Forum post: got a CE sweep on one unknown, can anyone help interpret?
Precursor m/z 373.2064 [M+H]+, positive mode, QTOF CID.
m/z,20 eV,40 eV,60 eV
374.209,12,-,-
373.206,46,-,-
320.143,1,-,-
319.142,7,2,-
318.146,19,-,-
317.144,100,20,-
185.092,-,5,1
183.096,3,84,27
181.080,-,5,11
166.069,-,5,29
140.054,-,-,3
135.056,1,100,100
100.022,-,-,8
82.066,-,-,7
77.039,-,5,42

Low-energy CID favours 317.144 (C16H21N4OS+), whereas high-energy CID favours 135.056 (C7H7N2O+).
Write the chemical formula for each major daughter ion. 317.144 C16H21N4OS+, 183.096 C9H15N2S+, 181.080 C9H13N2S+, 166.069 C9H12NS+, 135.056 C7H7N2O+. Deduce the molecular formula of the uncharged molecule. C20H28N4OS. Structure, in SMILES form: Cc1cnc(C2CCN(C(=O)c3cc(C4CC4)n(C(C)(C)C)n3)CC2)s1.
